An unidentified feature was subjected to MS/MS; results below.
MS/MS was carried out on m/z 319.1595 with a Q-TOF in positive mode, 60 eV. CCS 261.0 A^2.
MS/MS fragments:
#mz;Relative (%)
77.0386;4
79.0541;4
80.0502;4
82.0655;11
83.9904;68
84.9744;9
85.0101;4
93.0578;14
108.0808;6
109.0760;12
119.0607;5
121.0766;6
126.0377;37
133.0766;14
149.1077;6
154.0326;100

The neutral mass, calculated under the [M+H]+ assumption, is 319.1595 - 1.0073 = 318.1522 Da.
Exam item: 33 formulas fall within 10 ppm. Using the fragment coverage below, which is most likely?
C13H23FN4O2S -1.1 ppm, 100%
C16H22N4OS +2.5 ppm, 100%
C14H27N2O2PS -2.7 ppm, 100%
C9H19FN10S +7.3 ppm, 97%
C13H26N4OS2 -8.1 ppm, 94%
Coverage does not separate C16H22N4OS from C13H23FN4O2S; the formula is C16H22N4OS (+2.5 ppm, RDBE 8).
Diagnostic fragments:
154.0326 C7H8NOS+, loss of C9H15N3
133.0766 C8H9N2+, loss of C8H14N2OS
126.0377 C6H8NS+, loss of C10H15N3O
93.0578 C6H7N+, loss of C10H16N3OS
83.9904 C3H2NS+, loss of C13H21N3O
Correct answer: Cc1nn(C)cc1C1CCCN1C(=O)c1csc(C(C)C)n1 with formula C16H22N4OS
